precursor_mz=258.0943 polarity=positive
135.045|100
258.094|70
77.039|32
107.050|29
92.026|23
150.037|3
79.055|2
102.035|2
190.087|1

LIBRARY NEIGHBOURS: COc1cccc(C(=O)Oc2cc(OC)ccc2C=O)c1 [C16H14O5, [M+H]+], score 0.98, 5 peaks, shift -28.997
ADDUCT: [M+H]+
FORMULA: C12H13F2NO3
PRECURSOR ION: C12H14F2NO3+
DIAGNOSTIC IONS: 135.045 = methylenedioxybenzyl or methoxybenzoyl
SMILES: COc1cccc(C(=O)N2CC(OC(F)F)C2)c1
INSTRUMENT: Bruker timsTOF Pro 2
COLLISION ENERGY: 20/40/60 eV combined
CCS: 155.4
